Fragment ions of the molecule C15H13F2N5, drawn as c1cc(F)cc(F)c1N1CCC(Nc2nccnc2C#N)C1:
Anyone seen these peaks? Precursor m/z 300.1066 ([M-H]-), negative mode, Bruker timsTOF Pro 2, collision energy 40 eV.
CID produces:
92.0248 89
93.0143 122
108.0254 89
119.0357 999
128.0310 531
142.0468 111
143.0358 118
300.1075 84
